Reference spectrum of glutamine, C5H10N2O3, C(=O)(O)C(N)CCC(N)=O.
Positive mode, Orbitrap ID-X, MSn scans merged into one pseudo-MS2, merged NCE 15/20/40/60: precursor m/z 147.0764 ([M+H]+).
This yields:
idx, MZ, INTENSITY
1, 84.044, 100
2, 130.050, 77
3, 56.049, 28
4, 147.076, 11
5, 41.038, 7
6, 101.071, 6
7, 44.013, 5
8, 85.028, 3
9, 102.055, 3
